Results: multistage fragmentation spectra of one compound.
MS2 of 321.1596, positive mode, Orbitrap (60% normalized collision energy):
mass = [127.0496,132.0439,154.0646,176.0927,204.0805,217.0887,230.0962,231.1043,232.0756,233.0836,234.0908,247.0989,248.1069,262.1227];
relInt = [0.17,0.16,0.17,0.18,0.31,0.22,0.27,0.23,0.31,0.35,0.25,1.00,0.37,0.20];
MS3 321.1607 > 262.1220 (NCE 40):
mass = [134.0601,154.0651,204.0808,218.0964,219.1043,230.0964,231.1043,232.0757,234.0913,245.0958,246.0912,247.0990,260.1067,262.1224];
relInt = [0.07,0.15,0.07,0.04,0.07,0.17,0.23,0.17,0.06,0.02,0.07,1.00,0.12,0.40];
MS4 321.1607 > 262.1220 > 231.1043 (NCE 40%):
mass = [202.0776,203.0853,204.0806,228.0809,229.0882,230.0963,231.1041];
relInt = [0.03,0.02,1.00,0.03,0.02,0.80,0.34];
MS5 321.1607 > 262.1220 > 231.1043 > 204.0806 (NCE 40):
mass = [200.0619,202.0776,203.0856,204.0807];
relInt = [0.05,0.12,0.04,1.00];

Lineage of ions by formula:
C20H21N2O2+ -(C2H5NO)-> C18H16NO+ -(CH3O)-> C17H13N+ -(C2H3)-> C15H10N+
Adduct: [M+H]+
Formula: C20H20N2O2
Smiles: COc1cccc(-c2[nH]c3ccccc3c2C2CCC(=O)N2C)c1
